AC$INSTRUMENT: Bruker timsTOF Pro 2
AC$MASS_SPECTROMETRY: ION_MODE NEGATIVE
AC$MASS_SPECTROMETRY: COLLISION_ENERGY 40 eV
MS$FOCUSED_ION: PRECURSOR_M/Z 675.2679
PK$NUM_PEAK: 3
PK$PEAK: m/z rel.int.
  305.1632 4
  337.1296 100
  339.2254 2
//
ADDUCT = [2M-H]-
FORMULA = C18H18N4O3
PRECURSOR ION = C36H35N8O6-
FRAGMENTS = 337.1296 C18H17N4O3-
